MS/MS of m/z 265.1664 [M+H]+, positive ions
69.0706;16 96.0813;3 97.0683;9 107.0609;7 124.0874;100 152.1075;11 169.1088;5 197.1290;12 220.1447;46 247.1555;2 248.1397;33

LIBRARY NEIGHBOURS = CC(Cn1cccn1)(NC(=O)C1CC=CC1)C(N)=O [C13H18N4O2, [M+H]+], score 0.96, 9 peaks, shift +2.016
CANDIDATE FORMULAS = C13H20N4O2 (+1.9 ppm), C10H21FN4O3 (-2.4 ppm), C11H25N2O3P (-4.4 ppm); 7 CHNOPSFCl formulas within 10 ppm
FORMULA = C13H20N4O2
FRAGMENTS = 248.1397 C13H18N3O2+; 220.1447 C12H18N3O+; 197.1290 C10H17N2O2+; 169.1088 C7H13N4O+; 152.1075 C9H14NO+; 124.0874 C6H10N3+; 107.0609 C6H7N2+; 69.0706 C5H9+
NAME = 2-(cyclopentylformamido)-2-methyl-3-(1H-pyrazol-1-yl)propanamide
SMILES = CC(Cn1cccn1)(NC(=O)C1CCCC1)C(N)=O
INSTRUMENT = Bruker timsTOF Pro 2
COLLISION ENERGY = stepped 20/40/60 eV
CCS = 160.1
